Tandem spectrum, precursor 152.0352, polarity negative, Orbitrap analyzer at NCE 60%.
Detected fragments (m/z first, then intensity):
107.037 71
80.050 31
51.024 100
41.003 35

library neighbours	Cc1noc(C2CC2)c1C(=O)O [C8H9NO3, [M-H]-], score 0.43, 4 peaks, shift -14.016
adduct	[M-H]-
neutral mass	153.0426
formula	C7H7NO3
class	Pyridines and derivatives / Pyridinecarboxylic acids and derivatives
name	1-methyl-6-oxo-1,6-dihydropyridine-3-carboxylic acid
smiles	Cn1cc(C(=O)O)ccc1=O
